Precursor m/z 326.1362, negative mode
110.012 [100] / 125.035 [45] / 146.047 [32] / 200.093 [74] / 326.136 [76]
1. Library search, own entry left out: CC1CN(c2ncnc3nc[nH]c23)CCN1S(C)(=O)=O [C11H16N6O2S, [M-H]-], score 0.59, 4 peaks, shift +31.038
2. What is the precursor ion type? [M-H]-
3. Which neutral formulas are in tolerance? C14H21N3O6 (+1.3 ppm), C15H17N7O2 (-2.7 ppm), C17H26ClNOS (+3.4 ppm), C9H22ClN7O4 (+4.0 ppm), C12H26FN3O2S2 (-4.8 ppm); 22 CHNOPSFCl formulas within 5 ppm
4. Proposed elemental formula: C15H17N7O2
5. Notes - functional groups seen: methoxy, piperidine, imidazole, pyrimidine
6. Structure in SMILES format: COc1cnc(OC2CCN(c3ncnc4nc[nH]c34)CC2)nc1
7. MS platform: Orbitrap ID-X
8. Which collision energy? merged NCE 20/45/60
